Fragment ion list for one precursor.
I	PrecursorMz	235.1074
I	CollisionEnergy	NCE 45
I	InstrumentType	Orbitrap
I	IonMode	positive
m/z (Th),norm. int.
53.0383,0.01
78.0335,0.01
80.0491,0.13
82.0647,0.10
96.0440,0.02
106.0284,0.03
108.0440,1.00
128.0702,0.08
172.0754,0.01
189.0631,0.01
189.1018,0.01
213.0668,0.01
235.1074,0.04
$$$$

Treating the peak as [M+H]+ leaves a neutral of 235.1074 - 1.0073 = 234.1001 Da.
Note: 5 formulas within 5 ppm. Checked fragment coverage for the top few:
C10H16F2N2S -0.4 ppm, 17%
C12H14N2O3 -1.4 ppm, 98%
C7H15ClN6O +2.3 ppm, 18%
C6H15N6O2P +3.0 ppm, 95%
The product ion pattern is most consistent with C12H14N2O3 (mass error -1.4 ppm, RDBE 7).
Fragment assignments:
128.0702 C6H10NO2+, loss of C6H5NO
108.0440 C6H6NO+, loss of C6H9NO2
106.0284 C6H4NO+, loss of C6H11NO2
82.0647 C5H8N+, loss of C7H7NO3
80.0491 C5H6N+, loss of C7H9NO3
Fragmentation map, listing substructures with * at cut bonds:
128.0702 *N1CCC(C(=O)O)CC1
108.0440 *C(=O)c1cccnc1
106.0284 *C(=O)c1cccnc1
82.0647 *C1CCN(*)CC1
So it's O=C(O)C1CCN(C(=O)c2cccnc2)CC1, which fits C12H14N2O3.
